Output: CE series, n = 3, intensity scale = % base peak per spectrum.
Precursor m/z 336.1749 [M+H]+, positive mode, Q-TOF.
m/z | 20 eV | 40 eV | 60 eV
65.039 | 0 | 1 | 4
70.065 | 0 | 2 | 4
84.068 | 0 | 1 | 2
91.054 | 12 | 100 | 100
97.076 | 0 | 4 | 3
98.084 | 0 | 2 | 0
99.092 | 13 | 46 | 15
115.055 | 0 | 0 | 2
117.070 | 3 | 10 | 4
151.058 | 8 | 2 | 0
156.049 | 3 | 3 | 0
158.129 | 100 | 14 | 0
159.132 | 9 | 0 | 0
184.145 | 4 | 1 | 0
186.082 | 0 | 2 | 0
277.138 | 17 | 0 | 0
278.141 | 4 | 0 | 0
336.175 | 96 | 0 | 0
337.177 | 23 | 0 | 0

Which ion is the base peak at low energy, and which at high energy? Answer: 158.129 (C7H16N3O+) and 91.054 (C7H7+), respectively.
What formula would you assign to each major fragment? 277.138 C15H21N2OS+; 158.129 C7H16N3O+; 99.092 C5H11N2+; 91.054 C7H7+. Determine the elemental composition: C17H25N3O2S. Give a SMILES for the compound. CNC(=O)CN1CCN(C(=O)C(C)SCc2ccccc2)CC1. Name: 2-{4-[2-(benzylsulfanyl)propanoyl]piperazin-1-yl}-N-methylacetamide.
